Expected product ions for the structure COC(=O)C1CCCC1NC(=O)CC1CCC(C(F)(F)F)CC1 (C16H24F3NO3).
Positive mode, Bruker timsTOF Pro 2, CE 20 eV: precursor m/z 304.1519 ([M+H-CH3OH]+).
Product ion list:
BEGIN PEAKS
* 112.0762 -> 100 C6H10NO+
* 304.1519 -> 80 C15H21F3NO2+
* 95.0496 -> 28 C6H7O+
* 193.0846 -> 6 C9H12F3O+
* 165.0891 -> 6 C8H12F3+
END PEAKS
